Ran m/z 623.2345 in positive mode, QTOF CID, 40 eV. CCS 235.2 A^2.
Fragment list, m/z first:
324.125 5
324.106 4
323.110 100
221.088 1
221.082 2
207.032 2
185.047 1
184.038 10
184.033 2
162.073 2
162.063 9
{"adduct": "[2M+Na]+", "formula": "C15H16N4O3", "smiles": "O=C(NCc1nc(C2CC2)no1)c1cc2c([nH]c1=O)CCC2", "name": "N-[(3-cyclopropyl-1,2,4-oxadiazol-5-yl)methyl]-2-oxo-1H,2H,5H,6H,7H-cyclopenta[b]pyridine-3-carboxamide"}
